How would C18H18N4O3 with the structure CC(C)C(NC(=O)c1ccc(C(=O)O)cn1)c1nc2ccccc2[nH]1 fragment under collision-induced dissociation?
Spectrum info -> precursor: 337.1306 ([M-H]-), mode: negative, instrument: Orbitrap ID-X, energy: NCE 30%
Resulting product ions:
41.998=66 [CNO-];
117.045=52 [C7H5N2-];
121.040=553 [C6H5N2O-];
144.056=29 [C8H6N3-];
171.092=485 [C11H11N2-];
186.103=55 [C11H12N3-];
189.102=83 [C11H13N2O-];
214.098=57 [C12H12N3O-];
250.085=32;
293.140=999 [C17H17N4O-]
